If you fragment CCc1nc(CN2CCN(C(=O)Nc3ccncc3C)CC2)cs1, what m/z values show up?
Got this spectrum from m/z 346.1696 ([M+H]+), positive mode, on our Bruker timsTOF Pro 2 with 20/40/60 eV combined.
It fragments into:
109.101 <4>
126.038 <56>
135.056 <25>
136.059 <36>
212.122 <100>
228.057 <5>
267.143 <5>
313.109 <4>
